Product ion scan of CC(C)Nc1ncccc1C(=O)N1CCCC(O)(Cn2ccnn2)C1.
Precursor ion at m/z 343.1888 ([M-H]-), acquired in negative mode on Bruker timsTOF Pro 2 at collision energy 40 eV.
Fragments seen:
68.0259, 100 [C2H2N3-]; 135.0923, 62 [C8H11N2-]; 260.1410, 34 [C14H18N3O2-]; 124.0394, 30 [C6H6NO2-]; 84.0460, 26 [C4H6NO-]; 242.1302, 24 [C14H16N3O-]; 133.0407, 19 [C7H5N2O-]; 201.0660, 18 [C11H9N2O2-];
160.0891, 16 [C9H10N3-]; 163.0850, 14; 93.0481, 12; 177.1033, 10 [C10H13N2O-]
